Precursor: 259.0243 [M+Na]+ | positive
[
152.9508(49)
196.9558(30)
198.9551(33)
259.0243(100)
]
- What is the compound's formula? C11H9ClN2O2
- Instrument: Orbitrap ID-X
- CE: NCE 20
